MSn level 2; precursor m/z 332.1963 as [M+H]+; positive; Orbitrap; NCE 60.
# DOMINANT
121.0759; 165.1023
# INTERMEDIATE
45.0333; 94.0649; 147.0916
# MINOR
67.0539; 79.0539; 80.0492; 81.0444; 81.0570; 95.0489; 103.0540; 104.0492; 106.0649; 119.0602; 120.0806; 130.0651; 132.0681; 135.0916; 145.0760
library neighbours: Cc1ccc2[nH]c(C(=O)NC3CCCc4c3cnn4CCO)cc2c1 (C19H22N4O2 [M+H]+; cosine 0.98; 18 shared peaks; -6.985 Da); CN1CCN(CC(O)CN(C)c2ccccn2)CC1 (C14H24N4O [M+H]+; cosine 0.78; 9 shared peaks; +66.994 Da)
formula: C18H25N3O3
groups: alcohol; methoxy; secondary amine; benzene ring; pyrazole
smiles: COc1ccc(OC)c(CNC2CCCc3c2cnn3CCO)c1
